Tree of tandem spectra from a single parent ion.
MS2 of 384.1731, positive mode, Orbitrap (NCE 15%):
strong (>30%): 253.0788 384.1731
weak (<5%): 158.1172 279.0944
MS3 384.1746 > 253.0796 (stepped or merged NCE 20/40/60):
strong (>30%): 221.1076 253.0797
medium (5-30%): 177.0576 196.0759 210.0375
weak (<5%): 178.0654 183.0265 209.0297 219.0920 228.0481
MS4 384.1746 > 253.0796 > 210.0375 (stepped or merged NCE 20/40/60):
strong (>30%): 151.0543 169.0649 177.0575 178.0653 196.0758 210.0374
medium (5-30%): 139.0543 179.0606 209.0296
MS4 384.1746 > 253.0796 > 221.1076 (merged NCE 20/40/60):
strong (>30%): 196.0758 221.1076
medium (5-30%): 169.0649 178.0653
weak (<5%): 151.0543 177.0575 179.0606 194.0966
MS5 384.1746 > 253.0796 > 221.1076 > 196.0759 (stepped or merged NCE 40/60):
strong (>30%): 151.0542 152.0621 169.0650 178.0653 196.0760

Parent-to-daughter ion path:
C21H26N3O2S+ -(C6H13NO2)-> C15H13N2S+ -(C2H5N)-> C13H8NS+
C21H26N3O2S+ -(C6H13NO2)-> C15H13N2S+ -(S)-> C15H13N2+
What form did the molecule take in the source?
[M+H]+
Based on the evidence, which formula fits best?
C21H25N3O2S
Chemical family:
Organoheterocyclic compounds > Benzothiazepines > Dibenzothiazepines
Compound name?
quetiapine
Connectivity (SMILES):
c12ccccc1Sc1ccccc1N=C2N1CCN(CCOCCO)CC1
